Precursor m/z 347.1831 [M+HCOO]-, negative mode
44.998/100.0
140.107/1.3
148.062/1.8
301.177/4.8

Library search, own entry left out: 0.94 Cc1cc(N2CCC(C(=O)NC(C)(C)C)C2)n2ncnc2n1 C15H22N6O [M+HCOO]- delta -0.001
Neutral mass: 302.1855
What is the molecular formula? C15H22N6O
Putative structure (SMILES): C1(C(=O)NC(C)(C)C)CCN(c2ncnc3c2cnn3C)C1
Compound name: N-tert-butyl-1-{1-methyl-1H-pyrazolo[3,4-d]pyrimidin-4-yl}pyrrolidine-3-carboxamide
MS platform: Orbitrap ID-X
CE: stepped or merged NCE 15/20/60
